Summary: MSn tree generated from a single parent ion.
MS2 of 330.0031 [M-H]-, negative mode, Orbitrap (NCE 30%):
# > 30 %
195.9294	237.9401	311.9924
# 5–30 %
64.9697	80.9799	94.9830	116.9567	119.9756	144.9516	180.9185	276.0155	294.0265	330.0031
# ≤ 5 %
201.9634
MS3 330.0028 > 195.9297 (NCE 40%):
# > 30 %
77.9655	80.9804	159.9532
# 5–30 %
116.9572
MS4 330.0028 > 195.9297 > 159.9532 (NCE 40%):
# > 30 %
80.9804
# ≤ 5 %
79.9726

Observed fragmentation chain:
C13H13ClNO3S2- -(C9H10O)-> C4H3ClNO2S2- -(ClH)-> C4H2NO2S2-
formula: C13H14ClNO3S2
smiles: O=S(=O)(NCC(O)Cc1ccccc1)c1ccc(Cl)s1
